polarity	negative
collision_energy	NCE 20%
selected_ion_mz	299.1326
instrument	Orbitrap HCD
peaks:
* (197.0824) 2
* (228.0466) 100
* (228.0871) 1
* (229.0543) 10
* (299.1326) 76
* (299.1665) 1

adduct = [M-H]-
formula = C16H20N4S
smiles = CC(C)CCSc1nnc(-c2c[nH]c3ccccc23)n1C
